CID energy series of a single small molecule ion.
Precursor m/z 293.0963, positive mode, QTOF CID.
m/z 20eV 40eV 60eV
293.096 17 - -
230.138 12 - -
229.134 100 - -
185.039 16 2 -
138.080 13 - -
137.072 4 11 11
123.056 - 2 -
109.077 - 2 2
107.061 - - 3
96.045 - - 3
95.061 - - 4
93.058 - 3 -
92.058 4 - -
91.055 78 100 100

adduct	[M+H]+
fragments	185.039 C7H9N2O2S+; 138.080 C7H10N2O+; 137.072 C7H9N2O+; 91.055 C7H7+
formula	C14H16N2O3S
smiles	COc1ccc(C)nc1NS(=O)(=O)Cc1ccccc1
